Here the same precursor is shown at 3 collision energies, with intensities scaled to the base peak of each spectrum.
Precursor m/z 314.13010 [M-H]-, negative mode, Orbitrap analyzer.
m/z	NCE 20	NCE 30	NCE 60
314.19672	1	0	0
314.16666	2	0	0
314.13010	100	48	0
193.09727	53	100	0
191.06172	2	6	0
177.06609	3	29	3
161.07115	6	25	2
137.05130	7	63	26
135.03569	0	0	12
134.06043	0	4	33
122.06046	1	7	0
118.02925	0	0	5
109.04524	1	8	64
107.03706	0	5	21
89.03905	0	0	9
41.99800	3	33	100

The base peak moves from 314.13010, C17H17FN3O2-, at the lowest energy to 41.99800, CNO-, at the highest.
- Write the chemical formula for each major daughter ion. 193.09727 C10H13N2O2-, 177.06609 C9H9N2O2-, 161.07115 C9H9N2O-, 137.05130 C7H6FN2-, 135.03569 C7H4FN2-, 134.06043 C8H8NO-, 107.03706 C6H5NO-, 41.99800 CNO-
- Candidate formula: C17H18FN3O2
- Deduced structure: COc1ccccc1NC(C)C(=O)NN=Cc1ccc(F)cc1
- Identified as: N'-(4-fluorobenzylidene)-2-(2-methoxyanilino)propanohydrazide
